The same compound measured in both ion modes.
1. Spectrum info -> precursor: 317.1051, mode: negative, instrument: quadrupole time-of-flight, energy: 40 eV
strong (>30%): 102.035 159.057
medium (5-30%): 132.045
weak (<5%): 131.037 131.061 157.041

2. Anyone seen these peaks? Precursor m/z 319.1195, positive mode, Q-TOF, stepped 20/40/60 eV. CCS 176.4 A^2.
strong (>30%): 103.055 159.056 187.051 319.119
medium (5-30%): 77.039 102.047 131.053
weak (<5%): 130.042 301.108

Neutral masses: 318.1124 from 317.1051 as [M-H]-, 318.1122 from 319.1195 as [M+H]+.
FORMULA	C18H14N4O2
FRAGMENTS	from the [M+H]+ precursor, 301.108 C18H13N4O+; 187.051 C10H7N2O2+; 159.056 C9H7N2O+; 77.039 C6H5+
SMILES	N#Cc1ccc(C)c(NC(=O)Cc2n[nH]c(=O)c3ccccc23)c1
